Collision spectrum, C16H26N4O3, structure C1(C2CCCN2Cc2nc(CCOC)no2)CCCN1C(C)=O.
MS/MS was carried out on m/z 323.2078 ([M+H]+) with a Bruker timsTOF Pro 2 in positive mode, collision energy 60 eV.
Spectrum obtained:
strong (>30%): 79.055 [C6H7+] 84.081 [C5H10N+] 110.097 [C7H12N+] 124.112 [C8H14N+] 136.113 [C9H14N+]
medium (5-30%): 70.066 [C4H8N+] 77.039 [C6H5+] 82.066 [C5H8N+] 91.055 [C7H7+] 96.081 [C6H10N+] 108.082 [C7H10N+] 120.081 [C8H10N+] 121.089 [C8H11N+] 122.097 [C8H12N+] 126.092 [C7H12NO+] 134.097 [C9H12N+]
Collision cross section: 171.6
